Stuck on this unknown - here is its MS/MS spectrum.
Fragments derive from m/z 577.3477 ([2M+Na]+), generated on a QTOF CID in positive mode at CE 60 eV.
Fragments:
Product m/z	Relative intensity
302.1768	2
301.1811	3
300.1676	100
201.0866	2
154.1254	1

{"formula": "C15H23N3O2", "smiles": "COC1CC1C(=O)Nc1cc(C)n(C2CCCCC2)n1"}
